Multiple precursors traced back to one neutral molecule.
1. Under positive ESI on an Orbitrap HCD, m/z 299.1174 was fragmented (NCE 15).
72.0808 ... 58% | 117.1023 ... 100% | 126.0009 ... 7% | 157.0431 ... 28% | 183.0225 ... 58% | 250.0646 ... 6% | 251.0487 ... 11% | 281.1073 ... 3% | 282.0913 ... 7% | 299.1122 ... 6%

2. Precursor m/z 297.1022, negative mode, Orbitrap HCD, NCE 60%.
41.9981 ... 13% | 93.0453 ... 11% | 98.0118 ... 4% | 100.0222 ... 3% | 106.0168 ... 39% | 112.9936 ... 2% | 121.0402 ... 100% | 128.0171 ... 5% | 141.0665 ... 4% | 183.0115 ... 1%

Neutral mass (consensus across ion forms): 298.1101 from 299.1174 as [M+H]+; 298.1095 from 297.1022 as [M-H]-
formula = C12H18N4O3S
fragments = from the [M-H]- precursor, 128.0171 C5H6NOS-; 121.0402 C6H5N2O-; 98.0118 C3H2N2O2-; 93.0453 C5H5N2-; 41.9981 CNO-
smiles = N(C)C(=O)c1ccsc1NC(=O)NC(C(N)=O)C(C)C
